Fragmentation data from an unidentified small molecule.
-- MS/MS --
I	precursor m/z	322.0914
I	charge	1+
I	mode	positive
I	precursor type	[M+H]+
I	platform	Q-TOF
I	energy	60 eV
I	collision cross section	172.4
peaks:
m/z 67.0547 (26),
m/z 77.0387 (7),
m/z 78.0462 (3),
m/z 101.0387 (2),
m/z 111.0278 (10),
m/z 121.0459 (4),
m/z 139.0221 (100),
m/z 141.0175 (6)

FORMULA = C16H16FNO3S
SMILES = Cc1cc(C(=O)NCC(C(=O)O)c2ccc(F)cc2)sc1C
NAME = 3-[(4,5-dimethylthiophen-2-yl)formamido]-2-(4-fluorophenyl)propanoic acid
